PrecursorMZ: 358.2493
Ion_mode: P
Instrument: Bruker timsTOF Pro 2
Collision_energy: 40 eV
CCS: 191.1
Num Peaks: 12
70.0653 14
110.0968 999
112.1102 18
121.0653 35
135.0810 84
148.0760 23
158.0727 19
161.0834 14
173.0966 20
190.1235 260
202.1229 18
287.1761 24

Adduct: [M+H]+
Formula: C21H31N3O2
Groups: amide; methoxy; tertiary amine; benzene ring; pyrrolidine
Smiles: COc1ccc(C(CNC(=O)C2CCCN2C2CC2)N2CCCC2)cc1
